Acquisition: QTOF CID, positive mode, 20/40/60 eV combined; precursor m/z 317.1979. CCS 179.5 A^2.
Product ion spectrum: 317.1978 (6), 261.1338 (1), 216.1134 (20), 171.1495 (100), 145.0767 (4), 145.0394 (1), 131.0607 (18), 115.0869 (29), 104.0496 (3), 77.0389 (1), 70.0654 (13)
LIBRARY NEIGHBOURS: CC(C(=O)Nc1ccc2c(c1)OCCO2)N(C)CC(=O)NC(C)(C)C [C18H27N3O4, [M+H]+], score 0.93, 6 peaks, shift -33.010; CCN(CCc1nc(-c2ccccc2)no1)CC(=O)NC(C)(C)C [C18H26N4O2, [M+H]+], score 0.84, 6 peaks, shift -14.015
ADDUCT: [M+H]+
NEUTRAL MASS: 316.1899
CANDIDATE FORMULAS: C9H26ClFN8O (+1.3 ppm), C17H24N4O2 (+2.2 ppm), C12H24F4N4O (+6.3 ppm), C16H28O6 (+6.4 ppm); 18 CHNOPSFCl formulas within 10 ppm
FORMULA: C17H24N4O2
FRAGMENTS: 216.1134 C12H14N3O+, 171.1495 C9H19N2O+, 145.0767 C9H9N2+, 131.0607 C8H7N2+, 115.0869 C5H11N2O+, 70.0654 C4H8N+
SMILES: CC(C(=O)Nc1ccccc1C#N)N(C)CC(=O)NC(C)(C)C
